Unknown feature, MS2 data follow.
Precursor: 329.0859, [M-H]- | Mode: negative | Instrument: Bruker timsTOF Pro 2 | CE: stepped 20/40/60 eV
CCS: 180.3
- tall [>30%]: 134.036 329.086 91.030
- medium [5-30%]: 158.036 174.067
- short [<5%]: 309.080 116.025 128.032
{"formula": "C16H12F2N4O2", "smiles": "N#Cc1c[nH]c(C(=O)NC2CC(=O)N(c3c(F)cccc3F)C2)c1"}
